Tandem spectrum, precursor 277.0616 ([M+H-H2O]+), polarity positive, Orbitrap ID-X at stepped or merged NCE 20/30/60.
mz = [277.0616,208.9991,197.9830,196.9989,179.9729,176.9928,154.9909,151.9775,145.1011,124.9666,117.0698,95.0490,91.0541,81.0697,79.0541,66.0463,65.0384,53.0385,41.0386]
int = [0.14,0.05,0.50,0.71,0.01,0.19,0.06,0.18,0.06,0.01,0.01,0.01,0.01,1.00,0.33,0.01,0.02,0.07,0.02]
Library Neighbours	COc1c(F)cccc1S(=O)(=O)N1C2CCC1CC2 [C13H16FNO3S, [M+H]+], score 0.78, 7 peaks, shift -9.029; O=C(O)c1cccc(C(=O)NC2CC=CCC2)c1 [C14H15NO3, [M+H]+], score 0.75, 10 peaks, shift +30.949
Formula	C11H13F3N2O2S
Smiles	O=C(NCC1(O)CCCC1)c1ncsc1C(F)(F)F
